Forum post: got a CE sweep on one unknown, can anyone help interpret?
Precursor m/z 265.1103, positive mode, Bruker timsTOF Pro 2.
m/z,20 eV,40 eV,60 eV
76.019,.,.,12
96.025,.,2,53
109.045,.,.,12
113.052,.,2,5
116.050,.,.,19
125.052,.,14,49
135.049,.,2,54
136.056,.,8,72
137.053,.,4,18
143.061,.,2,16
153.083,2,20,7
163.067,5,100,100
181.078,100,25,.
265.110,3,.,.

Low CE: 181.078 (C9H10FN2O+) most intense. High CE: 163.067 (C9H8FN2+) most intense.
Which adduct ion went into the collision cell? [M+H]+. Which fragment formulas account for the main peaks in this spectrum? 181.078 C9H10FN2O+, 163.067 C9H8FN2+, 153.083 C8H10FN2+, 143.061 C9H7N2+, 137.053 C7H6FN2+, 136.056 C8H7FN+, 135.049 C8H6FN+, 125.052 C6H6FN2+. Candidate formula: C12H13FN4O2. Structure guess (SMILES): Cc1noc(C2CC(O)CN2c2ncccc2F)n1. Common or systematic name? (3S,5R)-1-(3-fluoropyridin-2-yl)-5-(3-methyl-1,2,4-oxadiazol-5-yl)pyrrolidin-3-ol.
